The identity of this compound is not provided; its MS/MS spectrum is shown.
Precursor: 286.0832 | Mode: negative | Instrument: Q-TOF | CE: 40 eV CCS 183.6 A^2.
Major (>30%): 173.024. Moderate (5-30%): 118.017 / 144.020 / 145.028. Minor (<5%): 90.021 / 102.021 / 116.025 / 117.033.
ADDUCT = [M-H]-
FORMULA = C14H13N3O4
SMILES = [nH]1c(=O)oc2ccc(-c3noc(C4CCOCC4)n3)cc12
